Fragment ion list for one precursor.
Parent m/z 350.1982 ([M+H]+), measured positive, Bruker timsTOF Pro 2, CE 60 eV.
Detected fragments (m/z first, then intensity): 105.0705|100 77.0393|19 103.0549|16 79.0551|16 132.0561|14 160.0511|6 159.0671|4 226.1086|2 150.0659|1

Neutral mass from [M+H]+: 350.1982 - 1.0073 = 349.1909 Da.
Mass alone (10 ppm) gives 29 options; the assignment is C20H23N5O, error +1.9 ppm, RDBE 12.
Reading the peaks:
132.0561 C7H6N3+, loss of C13H18N2O
105.0705 C8H9+, loss of C12H15N5O
103.0549 C8H7+, loss of C12H17N5O
79.0551 C6H7+, loss of C14H17N5O
77.0393 C6H5+, loss of C14H19N5O; phenyl
Fragments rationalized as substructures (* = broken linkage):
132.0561 *c1ccnc2c1ncn2C
105.0705 *Cc1cccc(C)c1
103.0549 *Cc1cccc(C)c1
79.0551 *c1cccc(*)c1
All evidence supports C20H23N5O with the connectivity Cc1cccc(CN2CCC(NC(=O)c3ccnc4c3ncn4C)C2)c1.
